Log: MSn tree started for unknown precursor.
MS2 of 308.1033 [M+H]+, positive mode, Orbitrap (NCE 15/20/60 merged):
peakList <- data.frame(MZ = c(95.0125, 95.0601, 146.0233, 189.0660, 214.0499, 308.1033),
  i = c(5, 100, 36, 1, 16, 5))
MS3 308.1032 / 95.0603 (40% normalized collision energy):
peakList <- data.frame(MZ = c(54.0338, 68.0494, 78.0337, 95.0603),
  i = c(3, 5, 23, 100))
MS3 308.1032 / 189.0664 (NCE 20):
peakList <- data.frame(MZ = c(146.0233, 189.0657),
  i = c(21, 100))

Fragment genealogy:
C17H14N3O3+, minus C12H7NO3 gives C5H7N2+
1. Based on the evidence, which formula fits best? C17H13N3O3
2. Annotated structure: O=C(Nc1ccccc1C(=O)Nc1ccncc1)c1ccco1
